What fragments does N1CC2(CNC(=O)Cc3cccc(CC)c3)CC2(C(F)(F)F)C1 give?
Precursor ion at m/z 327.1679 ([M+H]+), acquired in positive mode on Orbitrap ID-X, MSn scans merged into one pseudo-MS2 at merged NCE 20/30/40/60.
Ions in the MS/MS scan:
51.0229; 10 / 65.0385; 29 [C5H5+] / 77.0385; 10 [C6H5+] / 78.0463; 18 [C6H6+] / 80.0494; 11 [C5H6N+] / 91.0541; 68 [C7H7+] / 94.0650; 55 [C6H8N+] / 97.0447; 13 / 103.0541; 21 [C8H7+] / 104.0306; 9 [C4H4F2N+] / 104.0620; 25 [C8H8+] / 119.0854; 43 [C9H11+] / 144.0618; 39 [C7H8F2N+] / 164.0681; 100 [C7H9F3N+] / 181.0946; 34 [C7H12F3N2+] / 327.1676; 16 [C17H22F3N2O+]
